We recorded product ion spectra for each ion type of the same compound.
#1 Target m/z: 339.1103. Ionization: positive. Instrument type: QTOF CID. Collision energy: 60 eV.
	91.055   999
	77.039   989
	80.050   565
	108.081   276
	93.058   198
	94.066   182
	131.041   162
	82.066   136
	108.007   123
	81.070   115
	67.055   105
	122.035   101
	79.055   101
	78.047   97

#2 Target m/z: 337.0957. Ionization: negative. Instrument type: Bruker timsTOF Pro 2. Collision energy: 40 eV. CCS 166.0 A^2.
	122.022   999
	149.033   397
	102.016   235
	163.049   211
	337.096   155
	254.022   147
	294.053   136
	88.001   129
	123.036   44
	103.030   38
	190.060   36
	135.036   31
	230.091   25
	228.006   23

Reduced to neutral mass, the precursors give 338.1030 from 339.1103 as [M+H]+; 338.1030 from 337.0957 as [M-H]-.
- Which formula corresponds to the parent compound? C12H17F3N4O2S
- Determine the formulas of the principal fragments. from the [M-H]- precursor, 294.053 C10H11F3N3O2S-; 254.022 C7H7F3N3O2S-; 149.033 C5H4F3N2-
- Top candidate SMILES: Cn1ncc(C(F)(F)F)c1S(=O)(=O)NC1CC(N)C12CCC2
- What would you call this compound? N-{3-aminospiro[3.3]heptan-1-yl}-1-methyl-4-(trifluoromethyl)-1H-pyrazole-5-sulfonamide
